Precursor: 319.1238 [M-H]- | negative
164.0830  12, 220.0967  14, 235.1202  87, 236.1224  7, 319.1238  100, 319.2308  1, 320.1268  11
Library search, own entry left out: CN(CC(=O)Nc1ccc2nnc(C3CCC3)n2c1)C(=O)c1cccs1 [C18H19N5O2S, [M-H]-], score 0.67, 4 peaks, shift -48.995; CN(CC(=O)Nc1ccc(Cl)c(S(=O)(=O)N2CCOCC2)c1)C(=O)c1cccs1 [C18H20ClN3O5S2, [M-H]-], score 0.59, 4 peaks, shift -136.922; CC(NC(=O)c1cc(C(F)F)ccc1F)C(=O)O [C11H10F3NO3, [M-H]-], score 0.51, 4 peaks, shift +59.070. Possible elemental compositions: C15H20N4O2S (+1.2 ppm), C12H24ClF3N2S (+3.1 ppm), C17H21ClN2O2 (+6.0 ppm), C22H21Cl (-6.6 ppm), C18H22FO2P (-9.6 ppm); 47 CHNOPSFCl formulas within 10 ppm. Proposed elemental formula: C15H20N4O2S. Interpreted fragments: 235.1202 C11H15N4O2-; 220.0967 C10H12N4O2-; 164.0830 C8H10N3O-. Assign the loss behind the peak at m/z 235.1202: C4H4S. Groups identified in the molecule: amide; thiophene; pyrazole. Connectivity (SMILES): CN(CC(=O)Nc1cc(C(C)(C)C)n[nH]1)C(=O)c1cccs1. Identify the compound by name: N-(3-tert-butyl-1H-pyrazol-5-yl)-2-[N-methyl-1-(thiophen-2-yl)formamido]acetamide. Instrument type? Bruker timsTOF Pro 2. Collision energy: 20 eV. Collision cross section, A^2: 183.7.
